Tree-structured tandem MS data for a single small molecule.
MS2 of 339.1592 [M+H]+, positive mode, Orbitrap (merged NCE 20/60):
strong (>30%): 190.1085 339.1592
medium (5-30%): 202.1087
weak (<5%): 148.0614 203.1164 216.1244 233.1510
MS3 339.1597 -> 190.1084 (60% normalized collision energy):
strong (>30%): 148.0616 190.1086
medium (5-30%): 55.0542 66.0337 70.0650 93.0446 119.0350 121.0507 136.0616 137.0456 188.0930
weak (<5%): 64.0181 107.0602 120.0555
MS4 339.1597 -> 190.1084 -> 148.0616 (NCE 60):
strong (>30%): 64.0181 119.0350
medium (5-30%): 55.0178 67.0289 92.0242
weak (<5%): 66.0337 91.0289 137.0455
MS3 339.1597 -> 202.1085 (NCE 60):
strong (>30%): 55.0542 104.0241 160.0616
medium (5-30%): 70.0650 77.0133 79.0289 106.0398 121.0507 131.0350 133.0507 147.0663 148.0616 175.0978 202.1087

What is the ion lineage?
C14H23N6O2S+ -(C5H11NO2S)-> C9H12N5+ -(C3H6)-> C6H6N5+
C14H23N6O2S+ -(C4H11NO2S)-> C10H12N5+
Formula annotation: C14H22N6O2S
Q: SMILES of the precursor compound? CCCS(=O)(=O)NCCn1ncc2c(N3CCCC3)ncnc21
